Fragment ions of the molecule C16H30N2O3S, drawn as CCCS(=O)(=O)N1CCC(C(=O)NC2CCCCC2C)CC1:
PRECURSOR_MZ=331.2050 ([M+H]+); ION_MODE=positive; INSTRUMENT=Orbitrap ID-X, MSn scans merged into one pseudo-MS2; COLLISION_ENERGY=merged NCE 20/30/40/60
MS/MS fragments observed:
m/z 331.2045|100 190.0893|89 136.0425|66 84.0805|51 218.0845|46 55.0540|34 114.1274|25 235.1109|25 97.1010|15 43.0542|10 68.0493|9 41.0385|8 82.0649|7 56.0494|7 236.0949|4 83.0727|3 69.0696|3 148.0424|3 112.0753|2 111.0677|2.
